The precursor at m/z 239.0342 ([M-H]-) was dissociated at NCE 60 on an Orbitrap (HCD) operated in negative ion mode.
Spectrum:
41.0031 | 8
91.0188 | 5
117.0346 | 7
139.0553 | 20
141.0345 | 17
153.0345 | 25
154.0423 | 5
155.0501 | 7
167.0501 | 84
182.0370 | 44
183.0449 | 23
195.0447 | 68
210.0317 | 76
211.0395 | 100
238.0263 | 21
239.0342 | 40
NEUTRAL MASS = 240.0423
PRECURSOR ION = C14H7O4-
FRAGMENTS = 211.0395 C13H7O3-; 210.0317 C13H6O3-; 167.0501 C12H7O-
NEUTRAL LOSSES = CO (carbon monoxide) to 211.0395
FORMULA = C14H8O4
RDBE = 11
CLASS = Anthracenes / Anthraquinones
GROUPS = ketone; phenol; benzene ring
SMILES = C1(=O)c2ccc(O)cc2C(=O)c2ccc(O)cc21
NAME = 2,6-Dihydroxyanthraquinone
